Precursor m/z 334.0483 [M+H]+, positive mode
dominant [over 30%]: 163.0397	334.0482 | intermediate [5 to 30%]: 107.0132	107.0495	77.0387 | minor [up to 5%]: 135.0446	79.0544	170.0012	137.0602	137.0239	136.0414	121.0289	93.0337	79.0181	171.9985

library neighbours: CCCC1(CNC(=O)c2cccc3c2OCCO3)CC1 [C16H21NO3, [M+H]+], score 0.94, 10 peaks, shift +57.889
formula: C16H12ClNO5
fragments: 163.0397 C9H7O3+, 135.0446 C8H7O2+, 107.0495 C7H7O+, 107.0132 C6H3O2+, 77.0387 C6H5+
smiles: O=C(Nc1cc2c(cc1Cl)OCO2)c1cccc2c1OCCO2
instrument: Bruker timsTOF Pro 2
collision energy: stepped 20/40/60 eV
ccs: 170.2
